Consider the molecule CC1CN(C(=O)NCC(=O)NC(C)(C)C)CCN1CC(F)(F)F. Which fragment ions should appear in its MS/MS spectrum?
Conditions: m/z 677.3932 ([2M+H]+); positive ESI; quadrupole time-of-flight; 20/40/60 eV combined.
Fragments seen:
mz: [339.200, 266.111, 209.086, 183.105, 209.088, 238.116]
intensity: [1.00, 0.68, 0.13, 0.11, 0.09, 0.06]
annotation: ["C14H26F3N4O2+", "C10H15F3N3O2+", null, null, null, "C9H15F3N3O+"]
